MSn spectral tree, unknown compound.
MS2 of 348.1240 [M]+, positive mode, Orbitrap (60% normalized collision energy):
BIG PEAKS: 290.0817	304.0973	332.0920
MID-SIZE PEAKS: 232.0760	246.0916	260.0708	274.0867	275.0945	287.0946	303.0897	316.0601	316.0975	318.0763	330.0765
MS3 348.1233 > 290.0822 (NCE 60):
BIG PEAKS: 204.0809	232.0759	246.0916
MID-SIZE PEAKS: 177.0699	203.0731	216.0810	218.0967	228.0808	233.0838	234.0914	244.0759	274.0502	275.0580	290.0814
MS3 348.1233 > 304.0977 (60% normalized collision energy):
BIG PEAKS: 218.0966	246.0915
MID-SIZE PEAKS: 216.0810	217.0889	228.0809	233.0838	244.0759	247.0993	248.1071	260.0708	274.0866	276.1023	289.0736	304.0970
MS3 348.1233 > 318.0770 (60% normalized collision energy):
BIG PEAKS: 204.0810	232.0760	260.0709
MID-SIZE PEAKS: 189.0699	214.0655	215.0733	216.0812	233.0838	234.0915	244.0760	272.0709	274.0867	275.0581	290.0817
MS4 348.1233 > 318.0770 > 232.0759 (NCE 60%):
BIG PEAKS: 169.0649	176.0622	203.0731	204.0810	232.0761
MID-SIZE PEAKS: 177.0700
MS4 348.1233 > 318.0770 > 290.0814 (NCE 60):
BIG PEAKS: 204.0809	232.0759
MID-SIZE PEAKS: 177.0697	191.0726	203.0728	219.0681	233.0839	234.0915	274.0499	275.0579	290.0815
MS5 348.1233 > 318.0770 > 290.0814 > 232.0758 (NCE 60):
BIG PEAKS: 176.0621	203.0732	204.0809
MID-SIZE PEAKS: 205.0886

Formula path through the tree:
C21H18NO4+ -(C3H6O)-> C18H12NO3+
C21H18NO4+ -(C2H4O)-> C19H14NO3+
C21H18NO4+ -(C2H6)-> C19H12NO4+ -(CO)-> C18H12NO3+ -(C2H2O2)-> C16H10NO+
{"formula": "C21H18NO4+", "np_class": "Alkaloids; Tyrosine alkaloids", "smiles": "COc1ccc2c(c[n+](C)c3c4cc5c(cc4ccc23)OCO5)c1OC", "name": "chelerythrine"}
